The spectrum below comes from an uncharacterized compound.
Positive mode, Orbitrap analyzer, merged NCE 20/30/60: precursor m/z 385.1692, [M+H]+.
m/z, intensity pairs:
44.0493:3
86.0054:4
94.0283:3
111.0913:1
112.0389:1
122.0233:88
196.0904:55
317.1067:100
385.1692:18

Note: [M+H]+ assumed; M = 385.1692 - 1.0073 = 384.1619 Da.
Taking C20H24N4O2S from the 49 candidates at 5 ppm (-0.2 ppm error, RDBE 11).
Interpreting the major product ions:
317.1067 C15H17N4O2S+, loss of C5H8
196.0904 C9H14N3S+, loss of C11H11NO2
122.0233 C6H4NO2+, loss of C14H21N3S
86.0054 C3H4NS+, loss of C17H21N3O2
Fragment-to-structure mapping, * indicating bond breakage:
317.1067 *Oc1ccc(C(=O)N2CC3CN(c4nccs4)CC3C2)cn1
196.0904 *N1CC2CN(c3nccs3)CC2C1
122.0233 *Oc1ccc(C(*)=O)cn1
86.0054 *c1nccs1
This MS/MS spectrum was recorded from O=C(c1ccc(OC2CCCC2)nc1)N1CC2CN(c3nccs3)CC2C1, which has the formula C20H24N4O2S.
